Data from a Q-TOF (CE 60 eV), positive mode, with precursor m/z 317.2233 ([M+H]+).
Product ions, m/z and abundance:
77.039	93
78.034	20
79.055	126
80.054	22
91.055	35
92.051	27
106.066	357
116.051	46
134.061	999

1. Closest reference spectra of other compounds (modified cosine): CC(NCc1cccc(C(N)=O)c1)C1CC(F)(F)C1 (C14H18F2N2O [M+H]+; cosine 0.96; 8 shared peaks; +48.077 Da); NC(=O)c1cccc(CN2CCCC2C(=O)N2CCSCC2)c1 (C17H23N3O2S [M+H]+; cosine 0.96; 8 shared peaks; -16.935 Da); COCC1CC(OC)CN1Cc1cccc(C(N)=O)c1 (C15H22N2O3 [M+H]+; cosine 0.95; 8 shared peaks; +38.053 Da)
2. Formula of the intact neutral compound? C19H28N2O2
3. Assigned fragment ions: 134.061 C8H8NO+, 116.051 C8H6N+, 106.066 C7H8N+, 79.055 C6H7+, 77.039 C6H5+
4. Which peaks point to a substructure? 91.055 = benzyl/tropylium; 77.039 = phenyl
5. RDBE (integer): 7
6. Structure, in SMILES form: CC1(O)CCCCC1C1CCCN1Cc1cccc(C(N)=O)c1
7. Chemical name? 3-{[2-(2-hydroxy-2-methylcyclohexyl)pyrrolidin-1-yl]methyl}benzamide
